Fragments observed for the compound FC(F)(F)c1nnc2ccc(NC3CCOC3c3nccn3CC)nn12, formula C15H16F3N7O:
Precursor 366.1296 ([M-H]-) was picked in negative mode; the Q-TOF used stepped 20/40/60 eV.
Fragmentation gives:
30-100% | 366.130 [C15H15F3N7O-]
5-30% | 97.041 [C4H5N2O-], 159.018, 160.013, 175.024, 187.024 [C6H2F3N4-], 202.035 [C6H3F3N5-]
0-5% | 88.000, 240.050 [C9H5F3N5-]
